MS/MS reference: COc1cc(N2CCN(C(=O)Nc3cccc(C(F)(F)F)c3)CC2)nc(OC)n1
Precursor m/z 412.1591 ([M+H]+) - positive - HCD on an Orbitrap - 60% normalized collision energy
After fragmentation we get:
moz:70.0650; intensity:9; label:C4H8N+ / moz:72.0442; intensity:3; label:C3H6NO+ / moz:97.0759; intensity:4; label:C5H9N2+ / moz:109.0759; intensity:3 / moz:110.0473; intensity:3 / moz:136.0868; intensity:5; label:C7H10N3+ / moz:139.0501; intensity:7; label:C6H7N2O2+ / moz:142.0610; intensity:4
moz:155.0686; intensity:5 / moz:156.0766; intensity:6; label:C6H10N3O2+ / moz:167.0690; intensity:16; label:C7H9N3O2+ / moz:168.0767; intensity:7; label:C7H10N3O2+ / moz:180.0770; intensity:3; label:C8H10N3O2+ / moz:182.0925; intensity:66; label:C8H12N3O2+ / moz:208.1082; intensity:8; label:C10H14N3O2+ / moz:225.1347; intensity:100; label:C10H17N4O2+
